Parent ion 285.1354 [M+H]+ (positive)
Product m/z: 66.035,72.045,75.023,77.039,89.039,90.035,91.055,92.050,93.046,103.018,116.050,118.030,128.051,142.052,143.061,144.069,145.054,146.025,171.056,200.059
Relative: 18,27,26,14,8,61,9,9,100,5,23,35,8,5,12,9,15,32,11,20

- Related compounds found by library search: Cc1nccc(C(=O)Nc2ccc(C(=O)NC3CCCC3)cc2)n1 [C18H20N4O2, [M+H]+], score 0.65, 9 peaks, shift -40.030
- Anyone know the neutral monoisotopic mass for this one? 284.1273
- Which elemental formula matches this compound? C15H16N4O2
- The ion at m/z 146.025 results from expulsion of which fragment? C7H13N3
- Can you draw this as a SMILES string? Cc1nccc(C(=O)Nc2cccc(C(=O)N(C)C)c2)n1
- Instrument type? Bruker timsTOF Pro 2
- Which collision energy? 60 eV
- CCS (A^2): 172.2
